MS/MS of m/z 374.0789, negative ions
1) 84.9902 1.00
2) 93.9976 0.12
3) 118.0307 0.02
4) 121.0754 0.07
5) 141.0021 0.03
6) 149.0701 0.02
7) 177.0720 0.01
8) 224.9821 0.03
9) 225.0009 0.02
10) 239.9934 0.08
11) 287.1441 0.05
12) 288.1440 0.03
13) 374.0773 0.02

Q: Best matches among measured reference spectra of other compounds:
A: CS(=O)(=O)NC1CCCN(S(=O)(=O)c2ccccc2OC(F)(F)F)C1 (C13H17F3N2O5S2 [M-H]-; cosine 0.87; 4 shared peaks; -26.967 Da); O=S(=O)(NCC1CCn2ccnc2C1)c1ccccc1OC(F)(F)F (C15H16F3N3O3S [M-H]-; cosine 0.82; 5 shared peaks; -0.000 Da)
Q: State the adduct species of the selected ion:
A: [M-H]-
Q: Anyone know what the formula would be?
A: C15H16F3N3O3S
Q: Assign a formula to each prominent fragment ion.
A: 141.0021 C6H5O2S-; 121.0754 C7H9N2-; 93.9976 CH4NO2S-; 84.9902 CF3O-
Q: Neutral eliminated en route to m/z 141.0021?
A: C9H10F3N3O
Q: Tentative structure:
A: O=S(=O)(NCC1CCc2nccn2C1)c1ccccc1OC(F)(F)F
Q: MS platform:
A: Bruker timsTOF Pro 2
Q: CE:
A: 40 eV
Q: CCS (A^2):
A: 191.1
